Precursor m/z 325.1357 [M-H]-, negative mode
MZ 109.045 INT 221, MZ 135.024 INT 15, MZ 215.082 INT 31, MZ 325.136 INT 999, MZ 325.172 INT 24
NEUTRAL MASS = 326.1431
FORMULA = C19H19FN2O2
FRAGMENTS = 215.082 C12H11N2O2-, 109.045 C7H6F-
GROUPS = amide, lactam, benzene ring, aryl fluoride
SMILES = c1(C)ccc(NC(=O)Cc2ccc(F)cc2)cc1N1CCCC1=O
INSTRUMENT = Orbitrap ID-X
COLLISION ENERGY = NCE 20%
